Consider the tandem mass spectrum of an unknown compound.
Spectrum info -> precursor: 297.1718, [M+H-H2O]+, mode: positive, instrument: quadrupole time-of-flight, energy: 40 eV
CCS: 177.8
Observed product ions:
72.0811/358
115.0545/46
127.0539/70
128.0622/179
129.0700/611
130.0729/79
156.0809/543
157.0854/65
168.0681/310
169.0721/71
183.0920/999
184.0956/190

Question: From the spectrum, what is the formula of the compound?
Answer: C17H22N4O2
Question: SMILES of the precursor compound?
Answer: CC(NC(=O)NCC(C)(C)O)c1ccc(-c2cncnc2)cc1
Question: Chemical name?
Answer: 3-(2-hydroxy-2-methylpropyl)-1-{1-[4-(pyrimidin-5-yl)phenyl]ethyl}urea
